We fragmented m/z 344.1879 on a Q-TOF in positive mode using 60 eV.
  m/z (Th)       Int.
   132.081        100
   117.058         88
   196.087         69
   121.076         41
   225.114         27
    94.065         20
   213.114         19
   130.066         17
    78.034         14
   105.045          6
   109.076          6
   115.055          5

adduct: [M+H]+
candidate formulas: C18H30FNS2 (+0.7 ppm), C21H21N5 (+2.7 ppm), C12H24F3N5O3 (-7.3 ppm); 35 CHNOPSFCl formulas within 10 ppm
formula: C21H21N5
groups: pyridine, pyrimidine
smiles: n1c(-c2ccccn2)nc2c(c1NCC1CCc3cccnc31)CCC2
